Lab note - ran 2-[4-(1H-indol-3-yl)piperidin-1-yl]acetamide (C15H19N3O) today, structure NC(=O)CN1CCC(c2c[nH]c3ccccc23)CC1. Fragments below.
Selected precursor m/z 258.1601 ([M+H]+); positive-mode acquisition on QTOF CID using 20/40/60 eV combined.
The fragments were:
over 30%: [213.1392; 258.1608]
5 to 30%: [96.0820; 115.0553; 130.0662; 141.1031; 142.0663; 170.0976; 184.1132]
up to 5%: [84.0819; 87.0565; 128.0631; 154.0662; 155.0735; 156.0810; 168.0816]
CCS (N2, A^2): 166.4
